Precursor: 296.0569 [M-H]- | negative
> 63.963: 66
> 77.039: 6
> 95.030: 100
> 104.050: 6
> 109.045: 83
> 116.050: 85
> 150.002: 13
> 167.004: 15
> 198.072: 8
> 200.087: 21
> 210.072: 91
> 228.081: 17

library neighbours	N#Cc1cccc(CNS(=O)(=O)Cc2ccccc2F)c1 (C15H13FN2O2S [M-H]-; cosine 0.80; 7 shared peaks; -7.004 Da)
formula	C14H13F2NO2S
fragments	167.004 C7H5NO2S-, 150.002 C7H4NOS-, 109.045 C7H6F-, 95.030 C6H4F-, 63.963 O2S-
rdbe	8
groups	sulfonamide; benzene ring; aryl fluoride
smiles	O=S(=O)(Cc1ccccc1F)NCc1ccc(F)cc1
instrument	Bruker timsTOF Pro 2
collision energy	40 eV
ccs	163.7
